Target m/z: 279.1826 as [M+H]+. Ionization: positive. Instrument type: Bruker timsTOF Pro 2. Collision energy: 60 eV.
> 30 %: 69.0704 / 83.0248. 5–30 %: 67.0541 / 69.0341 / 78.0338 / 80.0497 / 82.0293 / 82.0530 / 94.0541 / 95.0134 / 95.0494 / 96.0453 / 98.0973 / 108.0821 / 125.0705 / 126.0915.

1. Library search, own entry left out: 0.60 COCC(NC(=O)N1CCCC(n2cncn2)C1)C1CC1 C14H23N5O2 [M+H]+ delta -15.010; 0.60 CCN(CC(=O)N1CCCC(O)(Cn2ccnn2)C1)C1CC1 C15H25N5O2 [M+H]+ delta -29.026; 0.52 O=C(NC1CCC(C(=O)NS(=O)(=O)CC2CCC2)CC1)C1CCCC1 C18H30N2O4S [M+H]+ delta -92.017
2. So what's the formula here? C14H22N4O2
3. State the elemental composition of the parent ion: C14H23N4O2+
4. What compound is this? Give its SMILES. Cc1noc(C2CCN(C(=O)N(C)C3CCCC3)C2)n1
